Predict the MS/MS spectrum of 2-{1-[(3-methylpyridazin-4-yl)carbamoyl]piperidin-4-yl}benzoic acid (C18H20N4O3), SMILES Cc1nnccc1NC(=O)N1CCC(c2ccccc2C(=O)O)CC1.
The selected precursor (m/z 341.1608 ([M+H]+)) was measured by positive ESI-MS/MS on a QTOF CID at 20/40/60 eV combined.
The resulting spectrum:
341.161 663, 232.098 101, 206.119 920, 171.082 223, 143.086 367, 136.051 999,
128.063 368, 117.071 169
Collision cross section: 187.9
